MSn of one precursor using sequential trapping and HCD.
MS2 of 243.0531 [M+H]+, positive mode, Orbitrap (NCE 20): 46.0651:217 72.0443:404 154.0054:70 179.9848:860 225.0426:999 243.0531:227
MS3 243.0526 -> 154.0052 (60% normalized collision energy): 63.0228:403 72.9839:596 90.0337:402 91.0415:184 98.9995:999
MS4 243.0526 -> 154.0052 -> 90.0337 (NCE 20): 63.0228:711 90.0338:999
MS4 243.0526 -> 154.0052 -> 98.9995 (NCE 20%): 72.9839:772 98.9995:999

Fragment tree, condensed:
C10H12ClN2O3+ -(C3H7NO2)-> C7H5ClNO+ -(CHClO)-> C6H4N+
C10H12ClN2O3+ -(C3H7NO2)-> C7H5ClNO+ -(C2HNO)-> C5H4Cl+
What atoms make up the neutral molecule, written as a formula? C10H11ClN2O3
What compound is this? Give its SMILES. CN(C)C(=O)Nc1ccc(Cl)c(C(=O)O)c1
